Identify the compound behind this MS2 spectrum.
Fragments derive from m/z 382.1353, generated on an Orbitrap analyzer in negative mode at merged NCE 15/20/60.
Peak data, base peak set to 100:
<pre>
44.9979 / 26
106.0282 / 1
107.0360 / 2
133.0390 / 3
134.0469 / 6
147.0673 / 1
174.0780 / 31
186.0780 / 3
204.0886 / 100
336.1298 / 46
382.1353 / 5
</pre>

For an [M+HCOO]- ion, the uncharged species has mass 382.1353 - 44.9982 = 337.1371 Da.
My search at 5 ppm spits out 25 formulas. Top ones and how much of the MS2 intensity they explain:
C15H20FN5OS -0.5 ppm, 100%
C18H19N5S +2.9 ppm, 100%
C14H19N5O5 -4.5 ppm, 100%
C10H15F4N9 -4.6 ppm, 99%
C10H23N7O2S2 +4.8 ppm, 95%
No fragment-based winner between C14H19N5O5 and C18H19N5S; C14H19N5O5 is assigned (-4.5 ppm, RDBE 8).
Identify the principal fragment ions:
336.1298 C14H18N5O5-, loss of formic acid from the adduct (CH2O2)
204.0886 C9H10N5O-, loss of C6H10O6
186.0780 C9H8N5-, loss of C6H12O7
174.0780 C8H8N5-, loss of C7H12O7
134.0469 C5H4N5-, loss of C10H16O7; deprotonated adenine
133.0390 C5H3N5-, loss of C10H17O7
Candidate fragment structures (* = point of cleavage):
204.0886 *n1cnc2c(NC3CCOC3)ncnc21
134.0469 *Nc1ncnc2c1ncn2*
133.0390 *Nc1ncnc2c1ncn2*
The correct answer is Tecadenoson, C14H19N5O5, SMILES OCC1OC(n2cnc3c(NC4CCOC4)ncnc32)C(O)C1O.
Can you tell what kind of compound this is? Nucleosides, nucleotides, and analogues / Purine nucleosides
